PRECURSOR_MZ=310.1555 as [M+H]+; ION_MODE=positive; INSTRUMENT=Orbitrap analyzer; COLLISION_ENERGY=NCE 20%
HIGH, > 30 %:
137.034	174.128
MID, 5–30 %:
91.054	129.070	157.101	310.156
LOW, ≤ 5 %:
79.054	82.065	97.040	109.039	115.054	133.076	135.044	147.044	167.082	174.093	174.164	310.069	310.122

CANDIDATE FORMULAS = C9H21FN7O2P (+1.2 ppm), C18H19N3O2 (+1.6 ppm), C17H24ClNO2 (-4.3 ppm); 15 CHNOPSFCl formulas within 5 ppm
FORMULA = C18H19N3O2
FRAGMENTS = 174.128 C12H16N+, 157.101 C12H13+, 137.034 C6H5N2O2+, 129.070 C10H9+, 109.039 C5H5N2O+, 91.054 C7H7+
SMILES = O=C(Cn1ncccc1=O)N1CC2(CC(c3ccccc3)C2)C1
NAME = 2-(2-oxo-2-{6-phenyl-2-azaspiro[3.3]heptan-2-yl}ethyl)-2,3-dihydropyridazin-3-one
